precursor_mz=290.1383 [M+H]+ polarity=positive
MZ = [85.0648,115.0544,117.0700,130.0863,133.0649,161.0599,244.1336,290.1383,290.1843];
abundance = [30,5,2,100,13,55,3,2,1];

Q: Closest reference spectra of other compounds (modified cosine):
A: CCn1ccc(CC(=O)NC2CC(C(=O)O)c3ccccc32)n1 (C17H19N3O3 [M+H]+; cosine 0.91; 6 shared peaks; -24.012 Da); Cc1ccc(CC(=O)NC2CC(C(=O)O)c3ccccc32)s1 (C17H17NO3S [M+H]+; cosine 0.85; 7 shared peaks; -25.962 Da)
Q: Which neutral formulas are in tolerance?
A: C16H19NO4 (-1.3 ppm), C8H21ClFN5O3 (-2.3 ppm), C11H19F4NO3 (+3.2 ppm); 13 CHNOPSFCl formulas within 5 ppm
Q: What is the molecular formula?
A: C16H19NO4
Q: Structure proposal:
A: O=C(NC1(C(=O)O)CCc2ccccc21)C1CCCCO1
Q: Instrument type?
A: Orbitrap ID-X
Q: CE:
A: NCE 15
